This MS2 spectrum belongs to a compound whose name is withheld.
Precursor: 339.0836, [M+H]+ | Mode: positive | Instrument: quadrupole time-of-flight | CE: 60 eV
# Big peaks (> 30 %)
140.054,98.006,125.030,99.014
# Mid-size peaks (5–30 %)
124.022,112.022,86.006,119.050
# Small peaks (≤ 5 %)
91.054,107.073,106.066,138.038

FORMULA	C15H18N2O3S2
SMILES	CCC(C)(NS(=O)(=O)c1ccc2c(c1)CCO2)c1nccs1
